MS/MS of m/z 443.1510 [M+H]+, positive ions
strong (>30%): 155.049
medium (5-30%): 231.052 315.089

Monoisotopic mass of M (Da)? 442.1430. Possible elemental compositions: C13H28ClN8O3PS (+1.4 ppm), C28H18N4O2 (+1.7 ppm), C16H27F5O6S (-2.5 ppm), C17H26ClF3N4O2S (+4.6 ppm), C16H26F3N4O3PS (+5.0 ppm); 126 CHNOPSFCl formulas within 5 ppm. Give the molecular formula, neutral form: C28H18N4O2. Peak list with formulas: 315.089 C18H11N4O2+; 155.049 C11H7O+. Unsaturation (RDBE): 22. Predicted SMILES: O=C(c1ccc2ccccc2c1)c1nn(-c2ccccc2)c2nc(=O)cc(-c3ccccc3)n12. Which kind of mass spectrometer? Orbitrap ID-X. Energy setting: NCE 45%.
